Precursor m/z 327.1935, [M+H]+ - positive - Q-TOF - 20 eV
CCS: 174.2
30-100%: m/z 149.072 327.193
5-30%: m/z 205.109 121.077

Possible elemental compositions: C14H31O6P (+1.2 ppm), C17H22N6O (+2.2 ppm), C9H26N8O3S (+4.2 ppm), C12H22F4N6 (+6.2 ppm), C11H27ClN6O3 (+8.9 ppm); 33 CHNOPSFCl formulas within 10 ppm. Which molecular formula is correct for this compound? C17H22N6O. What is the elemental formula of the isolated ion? C17H23N6O+. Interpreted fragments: 205.109 C10H13N4O+; 149.072 C8H9N2O+; 121.077 C7H9N2+. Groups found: amide; piperidine; pyrazole; pyrimidine. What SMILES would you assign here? c1(C(=O)N2CCCC(c3ccnc(N)n3)C2)cnn(C)c1C1CC1.
